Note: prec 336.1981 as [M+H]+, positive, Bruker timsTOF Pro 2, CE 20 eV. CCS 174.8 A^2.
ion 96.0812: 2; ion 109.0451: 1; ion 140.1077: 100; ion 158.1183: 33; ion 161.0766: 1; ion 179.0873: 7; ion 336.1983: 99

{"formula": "C19H26FNO3", "fragments": "179.0873 C11H12FO+, 158.1183 C8H16NO2+, 140.1077 C8H14NO+", "rdbe": "7", "smiles": "CC(CC(=O)N1CCCC(CCC(=O)O)C1)Cc1cccc(F)c1"}
